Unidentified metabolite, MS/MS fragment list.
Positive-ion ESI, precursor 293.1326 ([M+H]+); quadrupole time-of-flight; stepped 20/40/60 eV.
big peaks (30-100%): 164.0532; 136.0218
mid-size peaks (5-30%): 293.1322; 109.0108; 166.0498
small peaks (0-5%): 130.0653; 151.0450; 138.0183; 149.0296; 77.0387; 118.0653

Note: [M+H]+ assumed; M = 293.1326 - 1.0073 = 292.1253 Da.
Of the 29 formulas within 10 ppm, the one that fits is C15H20N2O2S (+2.7 ppm, RDBE 7).
Here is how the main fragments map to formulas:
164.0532 C9H10NS+, loss of C6H11NO2
151.0450 C8H9NS+, loss of C7H12NO2
149.0296 C8H7NS+, loss of C7H14NO2
136.0218 C7H6NS+, loss of C8H15NO2
130.0653 C9H8N+, loss of C6H13NO2S
109.0108 C6H5S+, loss of C9H16N2O2
The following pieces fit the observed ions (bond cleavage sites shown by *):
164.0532 *CN1CCSc2ccccc21
151.0450 *N1CCSc2ccccc21
149.0296 *N1CCSc2ccccc21
109.0108 *Sc1ccccc1*
Assigned: 2-(3,4-dihydro-2H-1,4-benzothiazin-4-yl)-1-(2-methylmorpholin-4-yl)ethan-1-one / C15H20N2O2S / CC1CN(C(=O)CN2CCSc3ccccc32)CCO1
